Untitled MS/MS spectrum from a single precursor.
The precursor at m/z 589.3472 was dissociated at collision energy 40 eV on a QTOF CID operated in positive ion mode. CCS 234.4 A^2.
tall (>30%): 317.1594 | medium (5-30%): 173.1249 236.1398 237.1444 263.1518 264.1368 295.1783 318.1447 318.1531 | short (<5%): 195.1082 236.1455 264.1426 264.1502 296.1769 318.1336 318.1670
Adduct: [2M+H]+
Precursor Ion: C28H45N8O6+
Fragments: 295.1783 C14H23N4O3+, 263.1518 C13H19N4O2+, 236.1398 C12H18N3O2+
Formula: C14H22N4O3
Smiles: CNC(=O)C1(COC)CCCN1C(=O)Cc1cc(C)[nH]n1
Name: 2-(methoxymethyl)-N-methyl-1-[2-(5-methyl-1H-pyrazol-3-yl)acetyl]pyrrolidine-2-carboxamide
